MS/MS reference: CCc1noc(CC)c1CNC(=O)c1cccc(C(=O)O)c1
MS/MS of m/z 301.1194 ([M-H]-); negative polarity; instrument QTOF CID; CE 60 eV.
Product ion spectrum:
77.040 100 C6H5-
94.030 16 C5H4NO-
102.035 13 C7H4N-
119.051 15 C8H7O-
120.021 20 C7H4O2-
120.047 60 C7H6NO-
121.031 23 C7H5O2-
